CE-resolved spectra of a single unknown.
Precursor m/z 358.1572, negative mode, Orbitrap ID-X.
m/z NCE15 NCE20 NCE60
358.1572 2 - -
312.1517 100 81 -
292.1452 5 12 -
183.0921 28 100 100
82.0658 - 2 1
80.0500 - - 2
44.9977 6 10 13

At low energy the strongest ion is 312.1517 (C18H19FN3O-), but at high energy 183.0921 (C12H11N2-) outgrows it.
Ion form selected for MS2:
[M+HCOO]-
For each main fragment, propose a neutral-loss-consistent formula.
312.1517 C18H19FN3O-; 292.1452 C18H18N3O-; 183.0921 C12H11N2-
What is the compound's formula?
C18H20FN3O
Compound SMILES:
Cc1cc(NC(=O)NC2CC(C)(F)C2)ccc1-c1ccncc1
